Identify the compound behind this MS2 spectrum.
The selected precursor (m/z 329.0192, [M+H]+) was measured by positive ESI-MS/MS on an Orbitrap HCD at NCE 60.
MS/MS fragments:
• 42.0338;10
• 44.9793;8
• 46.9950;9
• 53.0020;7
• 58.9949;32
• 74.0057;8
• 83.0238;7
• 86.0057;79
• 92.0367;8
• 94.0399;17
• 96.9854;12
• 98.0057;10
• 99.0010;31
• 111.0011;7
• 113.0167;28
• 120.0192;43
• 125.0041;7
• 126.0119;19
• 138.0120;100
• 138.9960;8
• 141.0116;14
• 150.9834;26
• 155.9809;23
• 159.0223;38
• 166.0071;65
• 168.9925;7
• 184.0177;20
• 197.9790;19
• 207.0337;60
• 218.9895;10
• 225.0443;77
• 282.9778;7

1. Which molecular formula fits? C11H12N4O2S3
2. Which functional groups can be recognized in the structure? ester, thioether, pyrimidine
3. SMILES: CCOC(=O)c1cnc(SC)nc1Sc1nnc(C)s1
